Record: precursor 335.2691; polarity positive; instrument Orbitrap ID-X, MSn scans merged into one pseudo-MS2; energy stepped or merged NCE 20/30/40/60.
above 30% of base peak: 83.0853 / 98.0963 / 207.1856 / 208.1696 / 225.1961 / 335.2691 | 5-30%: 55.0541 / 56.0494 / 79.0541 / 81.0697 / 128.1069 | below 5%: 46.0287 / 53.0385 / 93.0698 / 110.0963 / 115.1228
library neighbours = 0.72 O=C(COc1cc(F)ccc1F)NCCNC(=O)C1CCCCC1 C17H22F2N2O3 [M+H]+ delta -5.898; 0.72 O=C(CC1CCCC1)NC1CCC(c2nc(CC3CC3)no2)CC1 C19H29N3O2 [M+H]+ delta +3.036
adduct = [M+H]+
neutral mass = 334.2620
candidate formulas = C20H34N2O2 (-0.6 ppm), C15H35ClN6 (+1.9 ppm), C13H31FN8O (+4.0 ppm), C17H35FN2O3 (-4.0 ppm); 5 CHNOPSFCl formulas within 5 ppm
formula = C20H34N2O2
precursor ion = C20H35N2O2+
groups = amide
smiles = O=C(NC1CCCCC1NC(=O)C1CCCCC1)C1CCCCC1
name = N-{2-[(cyclohexylcarbonyl)amino]cyclohexyl}cyclohexanecarboxamide
